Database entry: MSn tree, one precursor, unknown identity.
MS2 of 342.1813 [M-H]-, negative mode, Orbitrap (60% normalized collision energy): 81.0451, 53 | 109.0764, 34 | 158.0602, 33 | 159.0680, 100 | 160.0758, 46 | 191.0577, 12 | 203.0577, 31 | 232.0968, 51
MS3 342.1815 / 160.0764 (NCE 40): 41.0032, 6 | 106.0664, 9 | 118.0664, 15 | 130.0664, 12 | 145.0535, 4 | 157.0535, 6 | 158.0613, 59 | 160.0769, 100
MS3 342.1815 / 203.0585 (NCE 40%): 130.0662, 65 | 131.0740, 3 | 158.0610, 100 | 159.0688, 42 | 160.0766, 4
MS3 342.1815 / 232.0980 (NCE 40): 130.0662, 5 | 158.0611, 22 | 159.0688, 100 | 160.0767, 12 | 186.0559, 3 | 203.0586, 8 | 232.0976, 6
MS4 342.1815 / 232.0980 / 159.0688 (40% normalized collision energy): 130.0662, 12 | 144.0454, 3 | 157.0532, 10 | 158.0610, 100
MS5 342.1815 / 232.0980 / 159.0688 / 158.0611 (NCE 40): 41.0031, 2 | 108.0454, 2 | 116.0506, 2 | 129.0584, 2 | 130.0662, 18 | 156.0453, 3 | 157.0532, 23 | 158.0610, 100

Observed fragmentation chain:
C19H24N3O3-, minus C9H14N2O2 gives C10H10NO-
C19H24N3O3-, minus C8H15N2 gives C11H9NO3-
C19H24N3O3-, minus C6H10N2 gives C13H14NO3-, minus C3H5O2 gives C10H9NO-, minus H gives C10H8NO-
formula: C19H25N3O3
smiles: CCOC(=O)C1=C(C)NC2=C(C(=O)CCC2)C1c1cnn(CC)c1C
